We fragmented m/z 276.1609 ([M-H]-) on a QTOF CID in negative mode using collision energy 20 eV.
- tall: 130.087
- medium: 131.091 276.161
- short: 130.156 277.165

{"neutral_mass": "277.1678", "precursor_ion": "C16H22NO3-", "fragments": "130.087 C6H12NO2-", "formula": "C16H23NO3", "name": "3-[2-(2,5-dimethylphenyl)acetamido]-3-methylpentanoic acid", "smiles": "CCC(C)(CC(=O)O)NC(=O)Cc1cc(C)ccc1C"}
